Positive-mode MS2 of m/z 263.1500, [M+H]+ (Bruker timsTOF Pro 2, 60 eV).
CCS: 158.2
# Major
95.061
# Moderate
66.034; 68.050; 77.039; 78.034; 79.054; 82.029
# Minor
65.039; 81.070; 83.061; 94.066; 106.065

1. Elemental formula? C13H18N4O2
2. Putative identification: 5-[(3-methyl-1H-pyrazol-1-yl)methyl]-3-[1-(oxolan-2-yl)ethyl]-1,2,4-oxadiazole
3. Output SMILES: Cc1ccn(Cc2nc(C(C)C3CCCO3)no2)n1
